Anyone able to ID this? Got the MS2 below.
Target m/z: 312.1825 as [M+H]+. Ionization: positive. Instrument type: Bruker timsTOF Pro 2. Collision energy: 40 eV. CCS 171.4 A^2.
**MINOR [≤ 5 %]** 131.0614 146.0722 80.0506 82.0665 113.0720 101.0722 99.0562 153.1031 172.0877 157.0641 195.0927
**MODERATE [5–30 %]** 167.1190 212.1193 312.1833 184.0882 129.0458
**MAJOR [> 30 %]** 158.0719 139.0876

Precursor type [M+H]+; M(neutral) = 312.1825 - 1.0073 = 311.1752 Da.
Searched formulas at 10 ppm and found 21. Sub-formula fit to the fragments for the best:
C17H21N5O +2.0 ppm, 100%
C9H25N7O3S +4.1 ppm, 55%
C12H21F4N5 +6.2 ppm, 52%
Top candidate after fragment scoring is C17H21N5O at +2.0 ppm with RDBE 10.
Interpretation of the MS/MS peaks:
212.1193 C13H14N3+, loss of C4H8N2O
184.0882 C11H10N3+, loss of C6H12N2O
167.1190 C9H15N2O+, loss of C8H7N3
158.0719 C9H8N3+, loss of C8H14N2O
139.0876 C7H11N2O+, loss of C10H11N3
131.0614 C8H7N2+, loss of C9H15N3O
129.0458 C8H5N2+, loss of C9H17N3O
These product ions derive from CN1CCN(C2CCN(c3ncnc4ccccc34)CC2)C1=O, molecular formula C17H21N5O.
